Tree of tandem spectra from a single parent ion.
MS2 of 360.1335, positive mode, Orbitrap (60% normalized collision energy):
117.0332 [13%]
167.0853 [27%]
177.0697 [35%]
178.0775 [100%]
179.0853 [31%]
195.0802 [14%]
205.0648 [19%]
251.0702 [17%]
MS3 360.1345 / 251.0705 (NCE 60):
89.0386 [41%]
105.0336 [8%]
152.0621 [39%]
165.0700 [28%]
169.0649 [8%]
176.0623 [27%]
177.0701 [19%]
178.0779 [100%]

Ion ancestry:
C21H18N3O3+, minus C5H7N3 gives C16H11O3+
Adduct	[M+H]+
Formula	C21H17N3O3
Smiles	c1(C2Cc3cc(C(=O)NCc4ncccn4)ccc3C(=O)O2)ccccc1
